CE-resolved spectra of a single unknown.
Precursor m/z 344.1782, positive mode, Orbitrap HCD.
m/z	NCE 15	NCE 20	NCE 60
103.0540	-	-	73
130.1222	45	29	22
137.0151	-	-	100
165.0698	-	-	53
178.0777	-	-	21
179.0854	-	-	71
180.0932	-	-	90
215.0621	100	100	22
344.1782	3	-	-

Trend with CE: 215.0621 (C14H12Cl+) dominant early, 137.0151 (C8H6Cl+) dominant late.
Adduct:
[M+H]+
Write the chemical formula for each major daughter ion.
215.0621 C14H12Cl+, 180.0932 C14H12+, 179.0854 C14H11+, 178.0777 C14H10+, 165.0698 C13H9+, 137.0151 C8H6Cl+, 130.1222 C7H16NO+, 103.0540 C8H7+
Which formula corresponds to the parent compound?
C21H26ClNO
Tentative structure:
CN1CCCC1CCOC(C)(c1ccccc1)c1ccc(Cl)cc1
Proper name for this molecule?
clemastine
